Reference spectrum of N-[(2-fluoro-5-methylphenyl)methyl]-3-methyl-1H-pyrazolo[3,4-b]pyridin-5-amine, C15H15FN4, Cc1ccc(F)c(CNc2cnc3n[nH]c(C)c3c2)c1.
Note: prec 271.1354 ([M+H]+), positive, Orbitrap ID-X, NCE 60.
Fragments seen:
123.0608 <100> [C8H8F+], 148.0749 <71> [C7H8N4+], 121.0638 <59>, 103.0545 <29> [C8H7+], 120.0560 <17> [C6H6N3+], 107.0481 <14>, 80.0370 <9>
